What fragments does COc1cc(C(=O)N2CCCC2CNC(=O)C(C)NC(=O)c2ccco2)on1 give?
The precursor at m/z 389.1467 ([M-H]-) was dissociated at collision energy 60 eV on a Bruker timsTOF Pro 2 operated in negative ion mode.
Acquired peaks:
strong (>30%): 66.000 [C3NO-]
medium (5-30%): 113.034 [C4H5N2O2-] 125.072 [C6H9N2O-] 194.094 [C9H12N3O2-]
weak (<5%): 79.025 95.064 97.002 111.020 [C4H3N2O2-] 112.025 112.030 124.028 [C5H4N2O2-] 127.051 [C5H7N2O2-] 135.059 138.057 [C7H8NO2-] 147.020 [C7H3N2O2-] 164.026 175.053
CCS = 188.7
